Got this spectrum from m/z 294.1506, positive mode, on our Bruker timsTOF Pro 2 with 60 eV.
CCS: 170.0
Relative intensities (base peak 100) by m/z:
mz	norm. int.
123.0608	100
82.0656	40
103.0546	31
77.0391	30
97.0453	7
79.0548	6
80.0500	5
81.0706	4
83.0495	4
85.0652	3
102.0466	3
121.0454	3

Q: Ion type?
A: [M+H]+
Q: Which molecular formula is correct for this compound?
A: C16H20FNO3
Q: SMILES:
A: Cc1ccc(F)c(CC(=O)N2CCC(CC(=O)O)CC2)c1
